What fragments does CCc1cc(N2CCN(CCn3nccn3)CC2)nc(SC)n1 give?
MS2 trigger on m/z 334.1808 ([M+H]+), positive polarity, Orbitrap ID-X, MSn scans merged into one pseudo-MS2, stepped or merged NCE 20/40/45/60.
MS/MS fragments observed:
{"moz": [70.065, 107.060, 135.079, 148.087, 150.103, 176.118, 180.059, 181.067, 196.090, 206.075, 222.106, 334.181],
 "I": [7, 4, 5, 5, 19, 12, 22, 4, 100, 8, 59, 61]}
